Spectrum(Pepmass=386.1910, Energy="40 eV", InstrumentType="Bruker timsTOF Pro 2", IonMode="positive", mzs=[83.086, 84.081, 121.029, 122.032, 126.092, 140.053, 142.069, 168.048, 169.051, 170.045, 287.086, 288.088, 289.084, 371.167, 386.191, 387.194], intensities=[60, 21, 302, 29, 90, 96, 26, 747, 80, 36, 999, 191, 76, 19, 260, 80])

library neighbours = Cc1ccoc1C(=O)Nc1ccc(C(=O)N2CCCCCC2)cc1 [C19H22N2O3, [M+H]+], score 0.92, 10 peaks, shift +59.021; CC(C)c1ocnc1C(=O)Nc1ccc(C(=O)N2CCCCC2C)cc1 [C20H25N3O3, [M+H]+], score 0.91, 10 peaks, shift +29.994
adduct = [M+H]+
candidate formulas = C21H27N3O2S (+3.4 ppm), C16H33FNO4PS (-3.8 ppm), C14H30ClFN5O2P (+7.2 ppm), C13H26ClF2N7O2 (+8.5 ppm), C16H36NO3PS2 (-9.6 ppm); 72 CHNOPSFCl formulas within 10 ppm
formula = C21H27N3O2S
fragments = 287.086 C15H15N2O2S+, 168.048 C8H10NOS+, 140.053 C7H10NS+, 126.092 C7H12NO+, 83.086 C6H11+
smiles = CC1CCN(C(=O)c2ccc(NC(=O)c3cnc(C(C)(C)C)s3)cc2)CC1
